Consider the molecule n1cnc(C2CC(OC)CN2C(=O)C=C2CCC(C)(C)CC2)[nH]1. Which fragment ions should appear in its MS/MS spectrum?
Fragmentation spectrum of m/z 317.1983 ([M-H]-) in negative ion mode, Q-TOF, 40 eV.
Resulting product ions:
167.093;100
135.067;32
108.056;10
133.051;7
118.041;3
Collision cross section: 188.0
